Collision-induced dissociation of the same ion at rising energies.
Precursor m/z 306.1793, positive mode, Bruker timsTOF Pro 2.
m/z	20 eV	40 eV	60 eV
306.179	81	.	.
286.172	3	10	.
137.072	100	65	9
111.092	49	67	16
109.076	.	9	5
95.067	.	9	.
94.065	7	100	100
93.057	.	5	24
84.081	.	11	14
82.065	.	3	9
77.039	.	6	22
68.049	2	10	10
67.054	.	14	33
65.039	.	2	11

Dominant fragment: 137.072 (C7H9N2O+) at low energy, 94.065 (C6H8N+) at high energy.
ADDUCT: [M+H]+
FRAGMENTS: 137.072 C7H9N2O+; 111.092 C6H11N2+; 94.065 C6H8N+; 93.057 C6H7N+; 84.081 C5H10N+; 77.039 C6H5+; 68.049 C4H6N+; 67.054 C5H7+
FORMULA: C14H22F3N3O
SMILES: CC(C)(C)CC(NC(=O)N1CCC(C#N)CC1)C(F)(F)F
